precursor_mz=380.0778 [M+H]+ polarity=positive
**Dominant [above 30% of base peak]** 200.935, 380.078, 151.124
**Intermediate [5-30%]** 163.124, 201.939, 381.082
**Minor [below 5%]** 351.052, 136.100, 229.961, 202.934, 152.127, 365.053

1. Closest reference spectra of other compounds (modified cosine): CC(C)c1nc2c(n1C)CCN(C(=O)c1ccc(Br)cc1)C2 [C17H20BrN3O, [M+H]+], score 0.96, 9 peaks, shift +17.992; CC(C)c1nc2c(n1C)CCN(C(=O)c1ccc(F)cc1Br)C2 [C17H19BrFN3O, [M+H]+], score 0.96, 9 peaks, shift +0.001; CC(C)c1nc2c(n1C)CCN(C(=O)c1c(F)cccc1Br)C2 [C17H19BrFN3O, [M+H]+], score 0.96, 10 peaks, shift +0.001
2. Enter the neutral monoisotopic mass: 379.0696
3. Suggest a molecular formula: C17H19BrFN3O
4. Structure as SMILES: CC(C)c1nc2c(n1C)CCN(C(=O)c1ccc(Br)cc1F)C2
5. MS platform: Bruker timsTOF Pro 2
6. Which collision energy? 40 eV
7. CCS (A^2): 186.6
